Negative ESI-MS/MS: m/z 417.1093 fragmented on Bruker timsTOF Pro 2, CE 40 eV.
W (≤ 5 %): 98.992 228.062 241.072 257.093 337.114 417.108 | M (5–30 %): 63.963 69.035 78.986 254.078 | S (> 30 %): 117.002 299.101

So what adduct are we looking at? [M-H]-
What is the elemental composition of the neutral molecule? C21H20F2N2O3S
Annotated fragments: 117.002 C4H5O2S-; 78.986 CH3O2S-; 69.035 C4H5O-
Output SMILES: O=C(CCc1c(-c2ccc(F)cc2)[nH]c2ccc(F)cc12)NC1CCS(=O)(=O)C1
